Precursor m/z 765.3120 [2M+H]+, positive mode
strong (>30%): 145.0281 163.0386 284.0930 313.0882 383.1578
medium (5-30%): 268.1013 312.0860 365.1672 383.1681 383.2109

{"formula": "C21H22N2O5", "precursor_ion": "C42H45N4O10+", "fragments": "284.0930 C16H14NO4+; 163.0386 C9H7O3+; 145.0281 C9H5O2+", "smiles": "COc1ccc(C(=O)N2CCCC2)cc1NC(=O)c1cccc(CC(=O)O)c1", "instrument": "Bruker timsTOF Pro 2", "collision_energy": "60 eV", "ccs": "268.9"}
